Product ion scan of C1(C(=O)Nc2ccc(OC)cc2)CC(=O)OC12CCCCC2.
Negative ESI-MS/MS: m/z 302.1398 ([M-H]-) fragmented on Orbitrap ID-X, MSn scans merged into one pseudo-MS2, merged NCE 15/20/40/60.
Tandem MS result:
78.0349 (27), 106.0300 (21), 134.0247 (100), 161.0482 (75), 176.0717 (36), 188.0355 (17), 189.0432 (32), 204.0663 (83)
